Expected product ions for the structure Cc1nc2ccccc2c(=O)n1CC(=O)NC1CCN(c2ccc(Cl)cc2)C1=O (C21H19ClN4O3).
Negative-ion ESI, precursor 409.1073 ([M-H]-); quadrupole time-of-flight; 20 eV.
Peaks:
High (>30%) at m/z 159.057 [C9H7N2O-]; 409.108 [C21H18ClN4O3-].
Mid (5-30%) at m/z 173.072 [C10H9N2O-]; 199.052 [C11H7N2O2-]; 235.028 [C11H8ClN2O2-]; 365.117 [C20H18ClN4O-].
Low (<5%) at m/z 179.038 [C9H8ClN2-]; 391.097 [C21H16ClN4O2-].
